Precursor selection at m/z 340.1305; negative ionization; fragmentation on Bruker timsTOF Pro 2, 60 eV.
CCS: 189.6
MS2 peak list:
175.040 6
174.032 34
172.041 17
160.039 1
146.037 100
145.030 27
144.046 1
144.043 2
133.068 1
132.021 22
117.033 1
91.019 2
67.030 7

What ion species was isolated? [M-H]-
Candidate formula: C18H19N3O4
Structure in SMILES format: COc1ccc2c(CC(=O)NCCCn3ccnc3)cc(=O)oc2c1
